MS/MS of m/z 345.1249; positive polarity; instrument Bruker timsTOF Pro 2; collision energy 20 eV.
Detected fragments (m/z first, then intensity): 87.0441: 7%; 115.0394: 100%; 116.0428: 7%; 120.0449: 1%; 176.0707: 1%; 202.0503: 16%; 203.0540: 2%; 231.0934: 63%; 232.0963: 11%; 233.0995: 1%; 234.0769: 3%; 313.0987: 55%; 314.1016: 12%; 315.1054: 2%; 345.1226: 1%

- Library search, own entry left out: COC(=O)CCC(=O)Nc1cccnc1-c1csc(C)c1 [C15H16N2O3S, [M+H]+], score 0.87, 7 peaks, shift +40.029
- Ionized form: [M+H]+
- Which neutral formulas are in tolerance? C18H17FN2O4 (+1.1 ppm), C15H22Cl2N4O (+1.6 ppm), C16H16F4N2O2 (+8.2 ppm); 81 CHNOPSFCl formulas within 10 ppm
- Suggest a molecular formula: C18H17FN2O4
- Precursor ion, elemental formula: C18H18FN2O4+
- Which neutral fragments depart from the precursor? CH4O (methanol) to 313.0987
- What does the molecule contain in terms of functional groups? ester; amide; methoxy; benzene ring; aryl fluoride
- What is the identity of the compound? methyl 3-({3-[(3-fluorophenyl)carbamoyl]phenyl}carbamoyl)propanoate
- SMILES: COC(=O)CCC(=O)Nc1cccc(C(=O)Nc2cccc(F)c2)c1
